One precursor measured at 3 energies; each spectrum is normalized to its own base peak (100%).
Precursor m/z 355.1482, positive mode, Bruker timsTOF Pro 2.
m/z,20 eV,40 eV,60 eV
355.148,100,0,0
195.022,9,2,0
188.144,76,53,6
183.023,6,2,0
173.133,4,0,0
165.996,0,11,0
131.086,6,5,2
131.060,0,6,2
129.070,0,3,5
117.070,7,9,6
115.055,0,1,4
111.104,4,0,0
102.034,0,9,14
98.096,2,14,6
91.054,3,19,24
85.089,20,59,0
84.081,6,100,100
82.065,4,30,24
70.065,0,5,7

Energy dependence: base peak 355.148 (C20H23N2O2S+) at low CE -> 84.081 (C5H10N+) at high CE.
{"adduct": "[M+H]+", "fragments": "188.144 C13H18N+; 165.996 C7H4NO2S+; 102.034 C7H4N+; 98.096 C6H12N+; 91.054 C7H7+; 85.089 C5H11N+; 84.081 C5H10N+; 82.065 C5H8N+", "formula": "C20H22N2O2S", "name": "2-{[4-(2-phenylethyl)piperidin-1-yl]sulfonyl}benzonitrile", "smiles": "N#Cc1ccccc1S(=O)(=O)N1CCC(CCc2ccccc2)CC1"}
